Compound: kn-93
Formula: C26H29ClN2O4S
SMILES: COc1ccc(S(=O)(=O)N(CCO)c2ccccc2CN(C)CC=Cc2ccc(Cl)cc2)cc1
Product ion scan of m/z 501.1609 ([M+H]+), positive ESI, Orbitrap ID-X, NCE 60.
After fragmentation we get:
151.0309 999
116.0619 599
115.0541 474
118.0650 134
180.0577 110
148.0757 79
133.0647 57
147.0917 54
117.0572 49
120.0807 49
132.0807 39
149.0835 39
143.0603 39
125.0152 37
121.0520 30
210.0918 30
